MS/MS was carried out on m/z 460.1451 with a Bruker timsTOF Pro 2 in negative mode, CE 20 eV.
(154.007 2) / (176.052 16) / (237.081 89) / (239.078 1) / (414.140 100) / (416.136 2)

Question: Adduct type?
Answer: [M+HCOO]-
Question: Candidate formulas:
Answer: C22H23ClFN3O2 (+1.5 ppm), C21H26N3O2PS (-3.5 ppm), C12H27ClN7O5P (-7.4 ppm); 147 CHNOPSFCl formulas within 10 ppm
Question: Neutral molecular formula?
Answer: C22H23ClFN3O2
Question: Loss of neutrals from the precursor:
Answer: CH2O2 (formic acid from the adduct) to 414.140
Question: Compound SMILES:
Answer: C1CN(C(=O)NC2CC2c2cccc(F)c2)CCCN1C(=O)c1ccc(Cl)cc1
Question: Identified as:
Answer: 4-(4-chlorobenzoyl)-N-[(1R,2S)-2-(3-fluorophenyl)cyclopropyl]-1,4-diazepane-1-carboxamide
